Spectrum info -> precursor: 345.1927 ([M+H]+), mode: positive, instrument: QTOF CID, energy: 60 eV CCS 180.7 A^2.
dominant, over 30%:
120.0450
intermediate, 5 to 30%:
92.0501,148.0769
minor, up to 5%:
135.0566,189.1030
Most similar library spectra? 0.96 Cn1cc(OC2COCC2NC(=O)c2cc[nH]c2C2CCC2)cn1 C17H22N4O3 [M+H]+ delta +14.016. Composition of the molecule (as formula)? C18H24N4O3. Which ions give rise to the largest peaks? 189.1030 C11H13N2O+; 148.0769 C9H10NO+; 120.0450 C7H6NO+; 92.0501 C6H6N+. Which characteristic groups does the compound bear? amide; pyrazole. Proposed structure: CCn1cc(OC2COCC2NC(=O)c2cc[nH]c2C2CCC2)cn1. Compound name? 2-cyclobutyl-N-[(3S,4S)-4-[(1-ethyl-1H-pyrazol-4-yl)oxy]oxolan-3-yl]-1H-pyrrole-3-carboxamide.
